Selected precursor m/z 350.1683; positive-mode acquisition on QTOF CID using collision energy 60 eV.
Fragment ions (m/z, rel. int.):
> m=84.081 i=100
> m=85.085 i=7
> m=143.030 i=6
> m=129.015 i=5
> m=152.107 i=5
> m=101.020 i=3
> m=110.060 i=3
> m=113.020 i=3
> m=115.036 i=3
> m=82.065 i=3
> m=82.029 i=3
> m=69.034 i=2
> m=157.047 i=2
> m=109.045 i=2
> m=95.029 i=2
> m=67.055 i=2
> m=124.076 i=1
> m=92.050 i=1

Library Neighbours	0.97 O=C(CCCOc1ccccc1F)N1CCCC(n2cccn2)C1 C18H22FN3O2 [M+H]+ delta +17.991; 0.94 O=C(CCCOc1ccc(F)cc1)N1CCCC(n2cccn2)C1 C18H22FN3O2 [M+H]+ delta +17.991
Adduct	[M+H]+
Neutral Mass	349.1602
Candidate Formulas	C18H21F2N3O2 (+2.4 ppm), C17H26ClF2NO2 (-2.8 ppm), C14H28N3O3PS (+6.1 ppm), C8H25ClFN9OS (+10.0 ppm); 52 CHNOPSFCl formulas within 10 ppm
Formula	C18H21F2N3O2
Smiles	O=C(CCCOc1ccc(F)cc1F)N1CCCC(n2cccn2)C1
